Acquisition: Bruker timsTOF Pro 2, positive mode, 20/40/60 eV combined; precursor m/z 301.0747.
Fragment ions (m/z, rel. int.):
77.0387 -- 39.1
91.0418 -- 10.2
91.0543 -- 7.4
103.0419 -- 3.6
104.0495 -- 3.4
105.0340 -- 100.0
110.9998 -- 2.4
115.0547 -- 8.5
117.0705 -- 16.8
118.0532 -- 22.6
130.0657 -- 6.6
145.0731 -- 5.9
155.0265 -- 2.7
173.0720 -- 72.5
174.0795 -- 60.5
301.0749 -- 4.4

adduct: [M+H]+
formula: C16H13ClN2O2
smiles: CC(Oc1ccccc1Cl)c1nnc(-c2ccccc2)o1
name: 2-[1-(2-chlorophenoxy)ethyl]-5-phenyl-1,3,4-oxadiazole
